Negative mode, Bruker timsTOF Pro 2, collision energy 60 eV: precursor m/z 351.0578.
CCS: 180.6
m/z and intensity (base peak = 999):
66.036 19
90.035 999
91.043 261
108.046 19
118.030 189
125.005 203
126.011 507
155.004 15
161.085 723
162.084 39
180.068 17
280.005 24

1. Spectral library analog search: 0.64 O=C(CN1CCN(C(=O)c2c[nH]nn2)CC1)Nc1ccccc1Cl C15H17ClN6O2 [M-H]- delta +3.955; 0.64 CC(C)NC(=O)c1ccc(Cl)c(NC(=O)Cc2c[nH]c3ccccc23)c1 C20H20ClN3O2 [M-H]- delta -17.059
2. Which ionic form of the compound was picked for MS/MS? [M-H]-
3. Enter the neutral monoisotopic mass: 352.0648
4. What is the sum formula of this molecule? C16H17ClN2O3S
5. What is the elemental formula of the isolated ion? C16H16ClN2O3S-
6. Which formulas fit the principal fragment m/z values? 126.011 C6H5ClN-, 118.030 C7H4NO-, 91.043 C6H5N-, 90.035 C6H4N-
7. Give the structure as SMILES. CCCC(=O)Nc1cccc(S(=O)(=O)Nc2cccc(Cl)c2)c1
